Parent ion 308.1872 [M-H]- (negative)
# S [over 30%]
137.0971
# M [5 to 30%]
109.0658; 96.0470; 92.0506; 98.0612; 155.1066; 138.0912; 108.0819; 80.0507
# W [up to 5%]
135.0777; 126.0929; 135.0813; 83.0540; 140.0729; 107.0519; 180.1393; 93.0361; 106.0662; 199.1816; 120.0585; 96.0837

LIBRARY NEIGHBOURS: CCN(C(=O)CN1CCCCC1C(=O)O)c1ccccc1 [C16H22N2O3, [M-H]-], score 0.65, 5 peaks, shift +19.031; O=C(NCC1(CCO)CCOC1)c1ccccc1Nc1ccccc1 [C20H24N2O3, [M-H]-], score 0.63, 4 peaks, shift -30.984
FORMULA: C17H27NO4
PRECURSOR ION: C17H26NO4-
FRAGMENTS: 137.0971 C9H13O-, 109.0658 C7H9O-, 98.0612 C5H8NO-, 96.0470 C5H6NO-, 92.0506 C6H6N-
GROUPS: carboxylic acid, amide
SMILES: O=C(O)CC1(CC(=O)N2CCOCC3(CC3)C2)CCCCC1
NAME: 2-[1-(2-{5-oxa-8-azaspiro[2.6]nonan-8-yl}-2-oxoethyl)cyclohexyl]acetic acid
INSTRUMENT: Bruker timsTOF Pro 2
COLLISION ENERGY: 60 eV
CCS: 176.7
